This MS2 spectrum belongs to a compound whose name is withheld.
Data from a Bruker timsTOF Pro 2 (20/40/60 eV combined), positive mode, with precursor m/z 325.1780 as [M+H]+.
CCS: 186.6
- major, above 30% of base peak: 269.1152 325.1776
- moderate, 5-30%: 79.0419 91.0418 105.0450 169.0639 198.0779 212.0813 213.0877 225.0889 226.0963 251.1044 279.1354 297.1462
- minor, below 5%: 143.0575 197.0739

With [M+H]+ as the ion type, we get M = 325.1780 - 1.0073 = 324.1707.
Candidates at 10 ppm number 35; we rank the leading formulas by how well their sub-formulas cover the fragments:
C17H20N6O +2.7 ppm, 93%
C9H24N8O3S +4.7 ppm, 86%
C13H25FN2O6 +3.3 ppm, 65%
C16H30ClFOS +5.3 ppm, 56%
C15H29ClO5 +1.1 ppm, 55%
Fragment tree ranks C17H20N6O first (+2.7 ppm, RDBE 11).
What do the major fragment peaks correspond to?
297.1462 C15H17N6O+, loss of ethylene (C2H4)
279.1354 C15H15N6+, loss of ethanol (C2H6O)
269.1152 C13H13N6O+, loss of C4H8
251.1044 C13H11N6+, loss of C4H10O
225.0889 C11H9N6+, loss of C6H12O
198.0779 C10H8N5+, loss of C7H13NO
79.0419 C5H5N+, loss of C12H16N5O
These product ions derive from C1CCC1(CNc1ccc2nnc(-c3ccncc3)n2n1)OCC, molecular formula C17H20N6O.
